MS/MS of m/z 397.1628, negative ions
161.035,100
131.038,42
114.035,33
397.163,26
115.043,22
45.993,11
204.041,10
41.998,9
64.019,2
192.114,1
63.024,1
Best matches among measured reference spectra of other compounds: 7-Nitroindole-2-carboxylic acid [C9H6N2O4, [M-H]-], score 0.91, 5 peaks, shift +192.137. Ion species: [M-H]-. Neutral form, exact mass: 398.1703. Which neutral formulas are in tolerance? C17H24F2N6OS (+0.1 ppm), C19H22N6O4 (-0.4 ppm), C19H27F5OS (-0.5 ppm), C17H32FO5PS (+2.2 ppm), C16H29ClF2N4OS (-4.5 ppm); 57 CHNOPSFCl formulas within 5 ppm. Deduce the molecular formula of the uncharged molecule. C19H22N6O4. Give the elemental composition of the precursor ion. C19H21N6O4-. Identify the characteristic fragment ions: 41.998 = cyanate. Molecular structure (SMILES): [N+](=O)([O-])c1cccc2cc(C(=O)NCCC(=O)NCCCc3cn[nH]c3C)[nH]c12. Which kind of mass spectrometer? Orbitrap ID-X, MSn scans merged into one pseudo-MS2. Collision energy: stepped or merged NCE 20/30/40/45/60.
